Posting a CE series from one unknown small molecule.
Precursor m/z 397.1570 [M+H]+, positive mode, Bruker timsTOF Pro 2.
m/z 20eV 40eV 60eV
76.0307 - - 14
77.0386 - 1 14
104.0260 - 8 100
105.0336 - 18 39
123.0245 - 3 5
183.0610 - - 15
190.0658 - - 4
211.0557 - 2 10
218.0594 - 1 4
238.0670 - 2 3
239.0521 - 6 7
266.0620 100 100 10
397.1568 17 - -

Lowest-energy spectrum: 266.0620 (C16H9FNO2+) on top. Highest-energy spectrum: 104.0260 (C7H4O+) on top.
1. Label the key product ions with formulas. 266.0620 C16H9FNO2+, 105.0336 C7H5O+, 104.0260 C7H4O+, 77.0386 C6H5+, 76.0307 C6H4+
2. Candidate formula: C22H21FN2O4
3. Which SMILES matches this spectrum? CCN(CC)C(=O)COC(=O)c1ccccc1-c1ncc(-c2ccc(F)cc2)o1
